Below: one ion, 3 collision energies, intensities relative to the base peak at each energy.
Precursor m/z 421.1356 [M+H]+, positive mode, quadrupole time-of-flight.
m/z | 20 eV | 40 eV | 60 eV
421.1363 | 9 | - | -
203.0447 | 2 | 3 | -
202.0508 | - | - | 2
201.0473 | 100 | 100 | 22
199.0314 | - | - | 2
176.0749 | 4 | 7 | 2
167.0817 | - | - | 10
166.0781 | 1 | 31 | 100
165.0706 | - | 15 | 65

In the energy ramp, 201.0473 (C13H10Cl+) starts as the base peak and 166.0781 (C13H10+) ends as it.
Question: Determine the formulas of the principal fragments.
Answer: 201.0473 C13H10Cl+; 166.0781 C13H10+; 165.0706 C13H9+
Question: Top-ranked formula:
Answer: C21H25ClN2O3S
Question: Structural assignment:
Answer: CCN(CC(=O)NC(c1ccccc1)c1ccc(Cl)cc1)C1CCS(=O)(=O)C1
